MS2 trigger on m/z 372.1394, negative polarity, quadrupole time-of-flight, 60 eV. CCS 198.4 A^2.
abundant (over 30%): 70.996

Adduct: [M-H]-
Formula: C19H23N3O3S
Smiles: C(=O)(NCc1cccc(N2CCOC2=O)c1)c1sc(C(C)(C)C)nc1C
